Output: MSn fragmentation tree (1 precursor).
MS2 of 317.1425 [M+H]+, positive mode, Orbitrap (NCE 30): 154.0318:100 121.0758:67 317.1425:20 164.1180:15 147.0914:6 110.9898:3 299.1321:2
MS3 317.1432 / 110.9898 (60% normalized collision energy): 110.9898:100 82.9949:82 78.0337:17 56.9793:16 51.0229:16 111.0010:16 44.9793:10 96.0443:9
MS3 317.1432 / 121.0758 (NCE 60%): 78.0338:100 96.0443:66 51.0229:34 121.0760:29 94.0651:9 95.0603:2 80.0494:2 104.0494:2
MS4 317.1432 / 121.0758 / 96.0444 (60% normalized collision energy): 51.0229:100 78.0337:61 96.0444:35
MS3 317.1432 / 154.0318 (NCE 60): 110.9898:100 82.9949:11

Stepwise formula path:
C16H21N4OS+, minus C11H18N4 gives C5H3OS+
C16H21N4OS+, minus C9H12N2OS gives C7H9N2+
C16H21N4OS+, minus C9H13N3 gives C7H8NOS+
Molecular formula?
C16H20N4OS
In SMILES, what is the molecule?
O=C(NCCN1CCN(c2ccccn2)CC1)c1cccs1
